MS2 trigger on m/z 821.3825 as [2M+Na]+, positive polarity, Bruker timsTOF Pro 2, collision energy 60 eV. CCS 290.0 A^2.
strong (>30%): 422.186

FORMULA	C22H26FN3O3
